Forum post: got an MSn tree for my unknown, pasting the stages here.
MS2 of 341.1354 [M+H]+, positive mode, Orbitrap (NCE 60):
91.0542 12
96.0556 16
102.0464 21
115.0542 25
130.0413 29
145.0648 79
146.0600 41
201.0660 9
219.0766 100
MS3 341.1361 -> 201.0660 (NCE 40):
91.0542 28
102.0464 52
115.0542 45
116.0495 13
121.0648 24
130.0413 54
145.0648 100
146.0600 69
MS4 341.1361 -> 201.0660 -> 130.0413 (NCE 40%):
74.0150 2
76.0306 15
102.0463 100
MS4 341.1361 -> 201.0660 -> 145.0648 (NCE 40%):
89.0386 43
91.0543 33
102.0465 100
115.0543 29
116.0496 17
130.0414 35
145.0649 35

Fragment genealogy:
C16H17N6O3+ -(C5H8N4O)-> C11H9N2O2+ -(CN2O)-> C10H9O+
1. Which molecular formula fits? C16H16N6O3
2. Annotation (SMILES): COc1cccc(-c2cc(C(=O)Nc3cnn(CC(N)=O)c3)[nH]n2)c1
3. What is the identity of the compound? N-[1-(carbamoylmethyl)-1H-pyrazol-4-yl]-3-(3-methoxyphenyl)-1H-pyrazole-5-carboxamide
